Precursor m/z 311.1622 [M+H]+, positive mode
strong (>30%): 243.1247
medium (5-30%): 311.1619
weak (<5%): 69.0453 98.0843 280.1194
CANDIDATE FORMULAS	C16H18N6O (+2.3 ppm), C14H23N4O2P (-3.0 ppm), C13H28ClN2O2P (-8.9 ppm); 33 CHNOPSFCl formulas within 10 ppm
FORMULA	C16H18N6O
FRAGMENTS	243.1247 C13H15N4O+
RDBE	11
SMILES	CN1CCN(C(=O)c2n[nH]c3ccccc23)CC1c1ncc[nH]1
INSTRUMENT	Bruker timsTOF Pro 2
COLLISION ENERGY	20 eV
CCS	171.4
